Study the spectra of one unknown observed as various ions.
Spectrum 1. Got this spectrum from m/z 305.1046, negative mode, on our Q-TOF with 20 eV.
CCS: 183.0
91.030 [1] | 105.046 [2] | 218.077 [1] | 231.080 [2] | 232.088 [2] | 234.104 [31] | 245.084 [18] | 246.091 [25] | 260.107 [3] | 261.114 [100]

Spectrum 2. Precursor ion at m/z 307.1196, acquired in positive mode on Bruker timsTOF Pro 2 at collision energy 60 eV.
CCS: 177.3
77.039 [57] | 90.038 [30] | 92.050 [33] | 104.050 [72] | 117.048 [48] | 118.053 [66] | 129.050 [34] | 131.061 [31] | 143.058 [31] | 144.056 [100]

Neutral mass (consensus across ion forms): 306.1119 from 305.1046 as [M-H]-; 306.1123 from 307.1196 as [M+H]+
What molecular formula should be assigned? C17H14N4O2
Give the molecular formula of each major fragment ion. from the [M-H]- precursor, 261.114 C16H13N4-; 245.084 C15H9N4-
Please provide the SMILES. Cn1cc(C=Cc2nc(-c3ccccc3)ncc2C(=O)O)cn1
